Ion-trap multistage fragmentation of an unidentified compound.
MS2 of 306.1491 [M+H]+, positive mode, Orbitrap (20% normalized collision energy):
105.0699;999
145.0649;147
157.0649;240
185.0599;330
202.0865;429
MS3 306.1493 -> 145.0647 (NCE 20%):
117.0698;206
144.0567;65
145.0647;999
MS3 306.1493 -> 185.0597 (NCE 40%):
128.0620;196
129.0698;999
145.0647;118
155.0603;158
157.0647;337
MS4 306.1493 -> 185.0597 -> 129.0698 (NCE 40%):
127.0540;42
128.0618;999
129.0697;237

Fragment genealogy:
C20H20NO2+ -(C10H11NO)-> C10H9O+
C20H20NO2+ -(C8H11N)-> C12H9O2+ -(C2O2)-> C10H9+
Formula	C20H19NO2
Smiles	c1cc(OCC(=O)NC(C)c2ccccc2)c2ccccc2c1
